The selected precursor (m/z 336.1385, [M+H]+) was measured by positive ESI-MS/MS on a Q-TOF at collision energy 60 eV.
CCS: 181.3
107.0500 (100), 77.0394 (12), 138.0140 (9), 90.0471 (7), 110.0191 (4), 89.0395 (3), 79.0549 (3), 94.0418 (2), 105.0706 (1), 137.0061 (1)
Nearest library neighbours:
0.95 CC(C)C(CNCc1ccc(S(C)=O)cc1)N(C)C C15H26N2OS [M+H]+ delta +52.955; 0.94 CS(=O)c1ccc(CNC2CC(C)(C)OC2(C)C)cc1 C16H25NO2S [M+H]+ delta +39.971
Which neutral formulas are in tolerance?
C24H17NO (+0.6 ppm), C16H21N3O3S (+2.6 ppm), C10H23F2N3O5S (-4.3 ppm), C13H22F5NOS (-9.0 ppm); 59 CHNOPSFCl formulas within 10 ppm
Formula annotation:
C16H21N3O3S
Identify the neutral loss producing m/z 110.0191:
C10H16N3O3
Groups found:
secondary amine, benzene ring
Which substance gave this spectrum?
[(4-methanesulfinylphenyl)methyl]({[(2R,5S)-5-(3-methyl-1,2,4-oxadiazol-5-yl)oxolan-2-yl]methyl})amine
Which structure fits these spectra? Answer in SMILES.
c1cc(S(C)=O)ccc1CNCC1CCC(c2nc(C)no2)O1
